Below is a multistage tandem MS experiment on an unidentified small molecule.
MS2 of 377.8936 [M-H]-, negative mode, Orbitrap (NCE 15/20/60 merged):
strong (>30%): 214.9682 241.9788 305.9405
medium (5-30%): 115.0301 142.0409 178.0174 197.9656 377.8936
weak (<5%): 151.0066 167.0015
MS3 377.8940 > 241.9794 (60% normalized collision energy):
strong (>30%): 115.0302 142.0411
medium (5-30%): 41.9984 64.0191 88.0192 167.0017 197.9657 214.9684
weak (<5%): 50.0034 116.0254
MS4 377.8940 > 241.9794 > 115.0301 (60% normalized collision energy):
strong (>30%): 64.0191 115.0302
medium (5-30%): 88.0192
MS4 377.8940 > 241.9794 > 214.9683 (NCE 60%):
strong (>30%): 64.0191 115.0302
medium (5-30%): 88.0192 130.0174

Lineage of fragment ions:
C8H7Cl3N3O4S2- -(Cl2H2O2S)-> C8H5ClN3O2S- -(CHN)-> C7H4ClN2O2S-
Formula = C8H8Cl3N3O4S2
Name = 6-Chloro-3-(dichloromethyl)-3,4-dihydro-2H-1,2,4-benzothiadiazine-7-sulfonamide 1,1-dioxide
Smiles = N1c2cc(Cl)c(S(N)(=O)=O)cc2S(=O)(=O)NC1C(Cl)Cl
